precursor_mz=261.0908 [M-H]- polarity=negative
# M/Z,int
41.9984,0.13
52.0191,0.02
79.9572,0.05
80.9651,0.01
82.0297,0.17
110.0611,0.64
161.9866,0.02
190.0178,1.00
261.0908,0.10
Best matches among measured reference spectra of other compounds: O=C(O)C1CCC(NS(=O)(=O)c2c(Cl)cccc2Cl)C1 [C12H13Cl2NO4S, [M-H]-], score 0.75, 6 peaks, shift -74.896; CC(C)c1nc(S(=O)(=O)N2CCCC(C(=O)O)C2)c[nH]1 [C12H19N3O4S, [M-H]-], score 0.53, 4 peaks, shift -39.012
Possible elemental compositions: C13H14F4O (0.0 ppm), C10H18N2O4S (-2.5 ppm), C10H15F5O2 (-4.4 ppm); 12 CHNOPSFCl formulas within 5 ppm
What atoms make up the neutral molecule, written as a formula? C10H18N2O4S
Give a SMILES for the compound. O=C(O)C1CCC(NS(=O)(=O)N2CCCC2)C1
Instrument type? Orbitrap ID-X, MSn scans merged into one pseudo-MS2
Collision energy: NCE 20/30/40/60 merged
